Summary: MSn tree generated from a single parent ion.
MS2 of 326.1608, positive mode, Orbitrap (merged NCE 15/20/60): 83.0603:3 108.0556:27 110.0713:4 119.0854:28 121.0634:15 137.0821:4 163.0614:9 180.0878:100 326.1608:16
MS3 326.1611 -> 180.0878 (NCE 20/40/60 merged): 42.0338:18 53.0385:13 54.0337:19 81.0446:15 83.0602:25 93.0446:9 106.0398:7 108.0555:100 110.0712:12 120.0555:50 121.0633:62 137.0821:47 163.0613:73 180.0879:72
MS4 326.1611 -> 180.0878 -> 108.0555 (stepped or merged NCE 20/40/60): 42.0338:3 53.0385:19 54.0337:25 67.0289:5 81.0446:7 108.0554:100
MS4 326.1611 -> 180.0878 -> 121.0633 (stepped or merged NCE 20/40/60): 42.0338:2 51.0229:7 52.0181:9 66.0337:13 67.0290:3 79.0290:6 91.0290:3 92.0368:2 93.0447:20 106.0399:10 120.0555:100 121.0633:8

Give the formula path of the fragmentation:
C17H20N5O2+ -(C10H10O)-> C7H10N5O+
1. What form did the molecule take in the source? [M+H]+
2. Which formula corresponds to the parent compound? C17H19N5O2
3. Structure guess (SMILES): Cc1cc(-c2nnc(NC(=O)Cc3ccc(C)c(C)c3)o2)n(C)n1
